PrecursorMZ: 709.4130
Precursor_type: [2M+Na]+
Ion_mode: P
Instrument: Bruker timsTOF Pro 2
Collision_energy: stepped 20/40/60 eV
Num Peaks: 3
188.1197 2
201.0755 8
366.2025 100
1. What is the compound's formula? C17H25N7O
2. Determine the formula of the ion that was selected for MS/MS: C34H50N14NaO2+
3. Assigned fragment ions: 201.0755 C8H10N4NaO+
4. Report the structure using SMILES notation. Cc1nc2n(n1)CCCC2NC(=O)Nc1ccnn1C1CCCCC1
